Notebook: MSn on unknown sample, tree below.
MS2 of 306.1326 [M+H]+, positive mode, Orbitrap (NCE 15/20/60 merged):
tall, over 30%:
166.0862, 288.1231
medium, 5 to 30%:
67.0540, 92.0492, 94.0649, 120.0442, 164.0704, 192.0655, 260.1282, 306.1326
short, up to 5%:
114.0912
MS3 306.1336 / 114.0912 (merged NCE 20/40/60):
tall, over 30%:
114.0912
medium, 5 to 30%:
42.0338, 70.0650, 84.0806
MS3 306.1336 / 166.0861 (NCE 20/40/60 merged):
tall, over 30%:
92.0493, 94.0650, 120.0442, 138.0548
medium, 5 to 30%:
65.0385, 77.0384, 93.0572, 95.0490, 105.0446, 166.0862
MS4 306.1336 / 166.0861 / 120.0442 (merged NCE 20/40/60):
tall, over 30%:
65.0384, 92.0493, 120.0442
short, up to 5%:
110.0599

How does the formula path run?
C16H20NO5+, minus C10H8O4 gives C6H12NO+
C16H20NO5+, minus C7H8O3 gives C9H12NO2+, minus C2H6O gives C7H6NO+
1. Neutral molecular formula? C16H19NO5
2. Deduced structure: CCOC(=O)c1ccc(NC(=O)C2CCC(C(=O)O)C2)cc1
